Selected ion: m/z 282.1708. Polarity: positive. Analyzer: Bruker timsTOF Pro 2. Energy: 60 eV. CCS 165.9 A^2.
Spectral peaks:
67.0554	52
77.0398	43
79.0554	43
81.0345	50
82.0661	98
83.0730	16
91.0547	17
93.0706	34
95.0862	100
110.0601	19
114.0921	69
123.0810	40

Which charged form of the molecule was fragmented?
[M+H]+
State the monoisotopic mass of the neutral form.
281.1627
Which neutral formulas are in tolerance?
C12H24FNO5 (-1.2 ppm), C15H23NO4 (+2.9 ppm), C13H28FNS2 (-4.3 ppm), C16H24FNS (+7.7 ppm), C8H20FN7O3 (+8.4 ppm); 14 CHNOPSFCl formulas within 10 ppm
Formula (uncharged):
C15H23NO4
Which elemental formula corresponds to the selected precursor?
C15H24NO4+
Key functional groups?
carboxylic acid; amide; methoxy; pyrrolidine
What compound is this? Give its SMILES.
COCC1(C(=O)O)CCCN1C(=O)C=C1CCCCC1
Name:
1-(2-cyclohexylideneacetyl)-2-(methoxymethyl)pyrrolidine-2-carboxylic acid
